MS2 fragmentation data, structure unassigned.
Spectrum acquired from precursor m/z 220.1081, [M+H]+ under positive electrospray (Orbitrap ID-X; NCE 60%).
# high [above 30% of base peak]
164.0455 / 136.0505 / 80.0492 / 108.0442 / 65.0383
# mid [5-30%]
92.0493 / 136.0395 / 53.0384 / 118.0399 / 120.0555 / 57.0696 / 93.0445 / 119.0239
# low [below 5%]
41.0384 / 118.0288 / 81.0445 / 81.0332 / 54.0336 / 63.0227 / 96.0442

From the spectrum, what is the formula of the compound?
C11H13N3O2
Write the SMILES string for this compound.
CC(C)Cn1ncc2cc(C(=O)O)cnc21
